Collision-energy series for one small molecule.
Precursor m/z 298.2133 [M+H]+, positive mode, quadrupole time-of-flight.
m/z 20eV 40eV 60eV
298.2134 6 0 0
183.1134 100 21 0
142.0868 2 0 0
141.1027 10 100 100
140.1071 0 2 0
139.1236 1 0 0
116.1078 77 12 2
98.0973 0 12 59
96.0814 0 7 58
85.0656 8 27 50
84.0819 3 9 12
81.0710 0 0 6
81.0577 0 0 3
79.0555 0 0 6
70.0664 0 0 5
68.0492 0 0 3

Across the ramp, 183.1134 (C9H15N2O2+) is the base peak at the low end and 141.1027 (C7H13N2O+) at the high end.
FRAGMENTS	183.1134 C9H15N2O2+; 141.1027 C7H13N2O+; 116.1078 C6H14NO+; 98.0973 C6H12N+; 96.0814 C6H10N+; 85.0656 C5H9O+; 84.0819 C5H10N+
FORMULA	C15H27N3O3
SMILES	COC1CC(N(C)C(=O)NCC2CCCN(C(C)=O)C2)C1
